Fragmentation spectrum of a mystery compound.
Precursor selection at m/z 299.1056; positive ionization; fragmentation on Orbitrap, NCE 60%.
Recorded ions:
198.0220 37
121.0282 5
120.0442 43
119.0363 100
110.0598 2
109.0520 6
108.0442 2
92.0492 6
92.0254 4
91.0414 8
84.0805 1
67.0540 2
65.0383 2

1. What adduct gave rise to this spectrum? [M+H]+
2. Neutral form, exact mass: 298.0987
3. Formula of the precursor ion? C13H19N2O4S+
4. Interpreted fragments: 198.0220 C8H8NO3S+; 120.0442 C7H6NO+; 119.0363 C7H5NO+
5. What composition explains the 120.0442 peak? C7H6NO+
6. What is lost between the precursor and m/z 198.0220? C5H11NO
7. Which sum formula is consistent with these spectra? C13H18N2O4S
8. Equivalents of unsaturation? 6
9. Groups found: amide; alcohol; aniline nitrogen; sulfonamide; benzene ring
10. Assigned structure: CS(=O)(=O)Nc1ccc(C(=O)NCC2(O)CCC2)cc1
